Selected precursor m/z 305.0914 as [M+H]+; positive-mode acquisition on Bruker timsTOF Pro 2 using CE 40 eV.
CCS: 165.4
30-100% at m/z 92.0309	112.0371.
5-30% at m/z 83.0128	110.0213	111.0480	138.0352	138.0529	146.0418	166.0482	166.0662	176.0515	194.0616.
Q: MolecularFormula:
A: C13H12F4N2O2
Q: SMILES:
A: O=C(Nc1ccccc1F)C1CC(=O)N(CC(F)(F)F)C1
Q: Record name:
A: N-(2-fluorophenyl)-5-oxo-1-(2,2,2-trifluoroethyl)pyrrolidine-3-carboxamide
